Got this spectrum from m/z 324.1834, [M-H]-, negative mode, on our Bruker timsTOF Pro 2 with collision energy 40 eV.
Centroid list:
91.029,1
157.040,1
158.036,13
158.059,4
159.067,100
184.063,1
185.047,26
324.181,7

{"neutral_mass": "325.1903", "precursor_ion": "C18H22N5O-", "fragments": "185.047 C9H5N4O-, 159.067 C8H7N4-", "formula": "C18H23N5O", "rdbe": "10", "groups": "urea; pyridine; pyrazole", "smiles": "C(C)(C)C1N(C(=O)Nc2ccc(-n3cccn3)nc2)CC12CCC2"}
